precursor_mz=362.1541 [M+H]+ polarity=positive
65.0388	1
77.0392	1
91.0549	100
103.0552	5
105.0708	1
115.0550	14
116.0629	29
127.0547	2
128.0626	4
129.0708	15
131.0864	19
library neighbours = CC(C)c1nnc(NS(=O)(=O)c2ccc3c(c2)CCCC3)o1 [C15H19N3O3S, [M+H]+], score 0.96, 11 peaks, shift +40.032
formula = C18H23N3O3S
smiles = O=S(=O)(Nc1nnc(CC2CCCC2)o1)c1ccc2c(c1)CCCC2
instrument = Bruker timsTOF Pro 2
collision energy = 60 eV
ccs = 193.7
